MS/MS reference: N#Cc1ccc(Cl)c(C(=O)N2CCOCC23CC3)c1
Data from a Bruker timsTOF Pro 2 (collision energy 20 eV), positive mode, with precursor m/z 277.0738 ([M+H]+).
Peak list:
<mzs>163.9906 208.0166 277.0746 207.0324 96.0812</mzs>
<intensities>999 631 191 71 51</intensities>
CCS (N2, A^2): 161.3
